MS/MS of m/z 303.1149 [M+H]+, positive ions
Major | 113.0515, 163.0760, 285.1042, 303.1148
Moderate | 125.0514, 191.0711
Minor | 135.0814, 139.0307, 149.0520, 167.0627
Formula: C16H15FN2O3
Neutral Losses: H2O (water) to 285.1042
Smiles: n1cc(F)ccc1NC(=O)C1COc2ccc(OC)cc2C1
Instrument: Bruker timsTOF Pro 2
Collision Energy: 20 eV
Ccs: 168.3
